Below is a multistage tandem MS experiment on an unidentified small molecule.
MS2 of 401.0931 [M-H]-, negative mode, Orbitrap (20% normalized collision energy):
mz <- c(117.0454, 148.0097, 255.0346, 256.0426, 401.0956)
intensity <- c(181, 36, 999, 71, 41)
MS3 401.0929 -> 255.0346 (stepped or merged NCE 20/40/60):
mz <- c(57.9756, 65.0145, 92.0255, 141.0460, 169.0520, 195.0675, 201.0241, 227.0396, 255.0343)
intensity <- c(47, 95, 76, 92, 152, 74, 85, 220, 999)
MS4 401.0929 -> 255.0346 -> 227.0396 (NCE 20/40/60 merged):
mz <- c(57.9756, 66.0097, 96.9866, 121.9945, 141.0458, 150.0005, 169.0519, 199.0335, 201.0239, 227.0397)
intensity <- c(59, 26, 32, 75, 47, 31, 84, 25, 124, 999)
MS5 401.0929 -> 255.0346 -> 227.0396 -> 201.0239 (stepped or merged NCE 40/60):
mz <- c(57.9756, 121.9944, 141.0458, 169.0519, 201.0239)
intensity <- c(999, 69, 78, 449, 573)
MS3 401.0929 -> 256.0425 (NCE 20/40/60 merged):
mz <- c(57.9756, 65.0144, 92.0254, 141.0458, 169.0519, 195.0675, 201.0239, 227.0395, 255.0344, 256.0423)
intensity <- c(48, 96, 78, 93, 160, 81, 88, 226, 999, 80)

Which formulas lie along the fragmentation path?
C19H13N8OS- -(C7H6N4)-> C12H7N4OS- -(CO)-> C11H7N4S- -(C2H2)-> C9H5N4S-
C19H13N8OS- -(C7H5N4)-> C12H8N4OS-
Elemental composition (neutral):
C19H14N8OS
Write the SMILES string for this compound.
O=c1cc(CSc2nnnn2-c2ccccc2)nc2nc(-c3ccccc3)[nH]n12
